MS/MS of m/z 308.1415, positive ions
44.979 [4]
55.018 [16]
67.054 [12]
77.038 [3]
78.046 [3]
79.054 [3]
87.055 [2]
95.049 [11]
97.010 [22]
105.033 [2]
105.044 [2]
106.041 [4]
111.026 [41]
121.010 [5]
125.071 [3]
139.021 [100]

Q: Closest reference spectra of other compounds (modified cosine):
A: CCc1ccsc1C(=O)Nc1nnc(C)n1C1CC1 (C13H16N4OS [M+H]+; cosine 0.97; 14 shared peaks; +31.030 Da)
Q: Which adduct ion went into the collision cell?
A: [M+H]+
Q: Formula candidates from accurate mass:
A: C12H19F2N3O4 (-0.5 ppm), C15H21N3O2S (-4.0 ppm), C11H17N9S (+4.8 ppm); 16 CHNOPSFCl formulas within 5 ppm
Q: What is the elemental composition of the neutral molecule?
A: C15H21N3O2S
Q: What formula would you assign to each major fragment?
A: 139.021 C7H7OS+, 111.026 C6H7S+, 97.010 C5H5S+
Q: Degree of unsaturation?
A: 7
Q: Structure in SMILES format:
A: CCc1ccsc1C(=O)N1CCC(N2CCNC2=O)CC1
Q: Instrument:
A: Orbitrap ID-X
Q: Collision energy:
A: NCE 60%
